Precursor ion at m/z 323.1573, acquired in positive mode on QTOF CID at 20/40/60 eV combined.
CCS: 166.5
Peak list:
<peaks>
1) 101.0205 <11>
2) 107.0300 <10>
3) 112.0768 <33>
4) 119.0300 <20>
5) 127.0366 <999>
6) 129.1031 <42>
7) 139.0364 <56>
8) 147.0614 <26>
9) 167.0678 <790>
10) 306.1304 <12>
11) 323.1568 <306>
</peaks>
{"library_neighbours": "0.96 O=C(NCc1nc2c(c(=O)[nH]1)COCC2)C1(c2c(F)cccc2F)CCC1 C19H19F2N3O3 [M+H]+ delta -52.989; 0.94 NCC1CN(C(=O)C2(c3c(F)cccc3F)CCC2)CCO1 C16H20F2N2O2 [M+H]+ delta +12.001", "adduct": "[M+H]+", "candidate_formulas": "C10H20F2N8S (+0.2 ppm), C17H20F2N2O2 (+2.3 ppm), C11H22N4O7 (+3.6 ppm), C14H27ClN2O2S (+5.7 ppm); 37 CHNOPSFCl formulas within 10 ppm", "formula": "C17H20F2N2O2", "fragments": "167.0678 C10H9F2+, 139.0364 C8H5F2+, 127.0366 C7H5F2+", "groups": "amide, benzene ring, pyrrolidine, aryl fluoride", "smiles": "Fc1cccc(F)c1C1(C(=O)N2CC(C)C(C(N)=O)C2)CCC1"}
